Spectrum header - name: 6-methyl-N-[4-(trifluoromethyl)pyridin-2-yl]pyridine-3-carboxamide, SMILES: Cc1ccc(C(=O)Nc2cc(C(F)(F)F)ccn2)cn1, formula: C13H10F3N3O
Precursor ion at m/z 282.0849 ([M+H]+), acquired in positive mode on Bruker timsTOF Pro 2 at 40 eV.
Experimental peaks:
-----
mz 94.0655, ab 100
mz 92.0498, ab 36
mz 120.0449, ab 23
mz 146.0219, ab 15
mz 189.0273, ab 13
mz 110.0604, ab 11
mz 78.0342, ab 10
mz 265.0599, ab 6
mz 282.0852, ab 5
mz 239.0798, ab 5
mz 237.0642, ab 4
-----
CCS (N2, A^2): 159.7
